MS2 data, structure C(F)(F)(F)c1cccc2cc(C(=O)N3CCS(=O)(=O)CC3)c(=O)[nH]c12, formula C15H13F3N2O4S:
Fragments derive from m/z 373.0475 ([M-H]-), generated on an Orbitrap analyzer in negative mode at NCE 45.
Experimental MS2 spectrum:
# m/e	relative abundance	label
41.9981	4	CNO-
63.9619	8	O2S-
64.9698	2	HO2S-
90.9854	45	C2H3O2S-
212.0321	86
255.0380	36
281.0537	100	C13H8F3N2O2-
